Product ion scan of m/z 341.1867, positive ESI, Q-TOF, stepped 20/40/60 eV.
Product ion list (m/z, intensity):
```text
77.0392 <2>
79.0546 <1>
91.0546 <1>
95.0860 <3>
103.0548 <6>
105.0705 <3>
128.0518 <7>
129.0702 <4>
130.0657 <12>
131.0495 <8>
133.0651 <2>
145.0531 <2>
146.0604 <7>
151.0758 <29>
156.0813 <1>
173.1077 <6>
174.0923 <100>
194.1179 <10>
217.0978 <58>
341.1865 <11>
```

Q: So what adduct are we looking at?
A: [M+H]+
Q: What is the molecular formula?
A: C20H24N2O3
Q: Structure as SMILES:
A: CCc1cc(C(=O)NCCN2CCc3ccccc3C2=O)oc1CC
